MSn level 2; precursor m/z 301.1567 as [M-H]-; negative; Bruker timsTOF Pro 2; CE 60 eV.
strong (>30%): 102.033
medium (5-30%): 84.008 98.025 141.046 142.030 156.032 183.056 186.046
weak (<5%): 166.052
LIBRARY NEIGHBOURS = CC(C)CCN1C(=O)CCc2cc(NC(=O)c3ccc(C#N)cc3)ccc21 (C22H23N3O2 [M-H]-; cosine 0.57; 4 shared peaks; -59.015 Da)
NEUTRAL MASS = 302.1630
CANDIDATE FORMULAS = C12H25F3N2OS (0.0 ppm), C17H22N2O3 (+3.1 ppm), C11H23N6O2P (+6.5 ppm), C17H25ClF2 (+8.9 ppm); 22 CHNOPSFCl formulas within 10 ppm
FORMULA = C17H22N2O3
PRECURSOR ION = C17H21N2O3-
SMILES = CCOC1CC(CO)(NC(=O)c2cccc(C#N)c2)C1(C)C
NAME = 3-cyano-N-[3-ethoxy-1-(hydroxymethyl)-2,2-dimethylcyclobutyl]benzamide
